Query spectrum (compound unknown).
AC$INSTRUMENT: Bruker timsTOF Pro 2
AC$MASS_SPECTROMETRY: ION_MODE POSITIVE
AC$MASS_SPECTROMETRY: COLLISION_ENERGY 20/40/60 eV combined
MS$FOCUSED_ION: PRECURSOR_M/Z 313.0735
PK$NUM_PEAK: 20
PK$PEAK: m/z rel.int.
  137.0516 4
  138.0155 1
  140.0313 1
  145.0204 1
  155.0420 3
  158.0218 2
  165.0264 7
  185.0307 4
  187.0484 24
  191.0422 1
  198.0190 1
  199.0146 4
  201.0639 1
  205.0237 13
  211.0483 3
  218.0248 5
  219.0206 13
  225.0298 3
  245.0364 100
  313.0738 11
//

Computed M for [M+H]+: 313.0735 - 1.0073 = 312.0662
Filtering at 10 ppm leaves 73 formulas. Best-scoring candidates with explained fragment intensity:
C8H17N4O5PS +1.6 ppm, 100%
C13H11F3N4S +1.8 ppm, 100%
C12H10F2N4O4 -2.5 ppm, 96%
C9H10FN8O2P +4.4 ppm, 100%
Result: C13H11F3N4S (+1.8 ppm, RDBE 9). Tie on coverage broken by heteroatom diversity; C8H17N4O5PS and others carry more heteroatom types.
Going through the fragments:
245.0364 C10H8F3N2S+, loss of C3H4N2
219.0206 C8H6F3N2S+, loss of C5H6N2
218.0248 C9H7F3NS+, loss of C4H5N3
205.0237 C10H6FN2S+, loss of C3H6F2N2
187.0484 C8H6F3N2+, loss of C5H6N2S
185.0307 C8H4F3N2+, loss of C5H8N2S
165.0264 C8H3F2N2+, loss of C5H9FN2S
Structure: Cc1cc(C(F)(F)F)c(C#N)c(SCCn2ccnc2)n1 (C13H11F3N4S).
